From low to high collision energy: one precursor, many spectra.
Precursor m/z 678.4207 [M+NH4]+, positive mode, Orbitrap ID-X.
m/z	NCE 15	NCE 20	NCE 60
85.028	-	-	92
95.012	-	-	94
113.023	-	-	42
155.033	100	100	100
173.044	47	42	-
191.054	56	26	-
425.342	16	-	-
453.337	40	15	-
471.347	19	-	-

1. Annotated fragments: 471.347 C30H47O4+, 453.337 C30H45O3+, 425.342 C29H45O2+, 191.054 C7H11O6+, 173.044 C7H9O5+, 155.033 C7H7O4+, 113.023 C5H5O3+, 95.012 C5H3O2+
2. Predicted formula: C37H56O10
3. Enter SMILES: COC(=O)C1OC(OC2CCC3(C)C(CCC4(C)C3CC=C3C5CC(C)(C)CCC5(C(=O)O)CCC34C)C2(C)C=O)C(O)C(O)C1O
4. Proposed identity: gypsogenin-3-O-glucuronide
5. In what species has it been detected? Silene vulgaris
